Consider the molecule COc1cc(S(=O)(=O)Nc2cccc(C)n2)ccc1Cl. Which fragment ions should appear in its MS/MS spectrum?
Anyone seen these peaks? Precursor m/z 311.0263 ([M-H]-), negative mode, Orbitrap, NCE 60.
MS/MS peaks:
# +++ (>30%)
146.961 140.999 232.041 183.012 107.062 [C6H7N2-]
